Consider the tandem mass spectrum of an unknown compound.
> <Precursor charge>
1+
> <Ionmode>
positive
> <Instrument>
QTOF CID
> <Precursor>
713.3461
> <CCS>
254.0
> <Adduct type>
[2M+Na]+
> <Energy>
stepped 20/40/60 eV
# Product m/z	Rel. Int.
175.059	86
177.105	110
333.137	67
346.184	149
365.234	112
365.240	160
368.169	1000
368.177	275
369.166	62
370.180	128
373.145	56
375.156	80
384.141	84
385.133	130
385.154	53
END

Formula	C17H23N5O3
Groups	urea, benzene ring
Name	3-[2-(1,3-dioxaindan-5-yl)-2-methylpropyl]-1-[1-(4-methyl-4H-1,2,4-triazol-3-yl)ethyl]urea
Smiles	CC(NC(=O)NCC(C)(C)c1ccc2c(c1)OCO2)c1nncn1C
